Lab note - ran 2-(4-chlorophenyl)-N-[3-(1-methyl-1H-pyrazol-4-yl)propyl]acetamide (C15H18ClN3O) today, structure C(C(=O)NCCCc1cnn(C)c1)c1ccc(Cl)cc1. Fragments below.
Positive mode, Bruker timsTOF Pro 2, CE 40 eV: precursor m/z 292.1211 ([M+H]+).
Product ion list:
big peaks (> 30 %)	95.061 123.092 125.016
mid-size peaks (5–30 %)	140.119
small peaks (≤ 5 %)	82.066 89.039 96.081
